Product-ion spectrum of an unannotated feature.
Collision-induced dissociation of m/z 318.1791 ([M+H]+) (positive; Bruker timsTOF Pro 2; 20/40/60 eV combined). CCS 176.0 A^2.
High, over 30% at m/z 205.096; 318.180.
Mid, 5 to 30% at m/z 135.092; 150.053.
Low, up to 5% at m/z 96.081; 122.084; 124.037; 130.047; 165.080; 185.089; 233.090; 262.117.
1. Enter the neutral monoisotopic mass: 317.1715
2. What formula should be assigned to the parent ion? C15H23F3N3O+
3. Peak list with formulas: 262.117 C11H15F3N3O+, 205.096 C9H12F3N2+, 185.089 C9H11F2N2+, 135.092 C8H11N2+
4. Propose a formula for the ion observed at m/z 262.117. C11H15F3N3O+
5. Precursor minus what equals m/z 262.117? C4H8
6. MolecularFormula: C15H22F3N3O
7. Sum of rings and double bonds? 5
8. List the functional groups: amide; pyrazole; trifluoromethyl
9. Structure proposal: C=C(C)CCNC(=O)C(C)c1c(C)nn(CC(F)(F)F)c1C
